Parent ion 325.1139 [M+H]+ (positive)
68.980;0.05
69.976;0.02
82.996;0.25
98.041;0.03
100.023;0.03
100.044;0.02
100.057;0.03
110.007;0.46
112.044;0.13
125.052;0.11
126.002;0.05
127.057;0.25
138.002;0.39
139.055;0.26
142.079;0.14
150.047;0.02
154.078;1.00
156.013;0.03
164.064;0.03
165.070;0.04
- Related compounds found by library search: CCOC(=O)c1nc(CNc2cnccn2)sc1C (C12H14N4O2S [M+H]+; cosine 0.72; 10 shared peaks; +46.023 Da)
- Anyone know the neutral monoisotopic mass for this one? 324.1056
- Formula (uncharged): C14H17FN4O2S
- Substructure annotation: ester; thiazole; pyrimidine; aryl fluoride
- Resolved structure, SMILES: CCOC(=O)c1nc(CNc2ncnc(CC)c2F)sc1C
- Which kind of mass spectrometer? Bruker timsTOF Pro 2
- Which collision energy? 60 eV
- Collision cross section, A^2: 175.9
